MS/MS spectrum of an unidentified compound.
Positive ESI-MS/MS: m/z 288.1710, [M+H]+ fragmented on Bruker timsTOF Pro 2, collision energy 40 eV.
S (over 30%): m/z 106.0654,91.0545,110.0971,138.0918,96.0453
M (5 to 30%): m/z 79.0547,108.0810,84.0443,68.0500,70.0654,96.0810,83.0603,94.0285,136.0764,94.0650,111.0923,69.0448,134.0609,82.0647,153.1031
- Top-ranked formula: C16H21N3O2
- Top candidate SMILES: CC1CC1N1CC(NC(=O)C(N)c2ccccc2)CC1=O
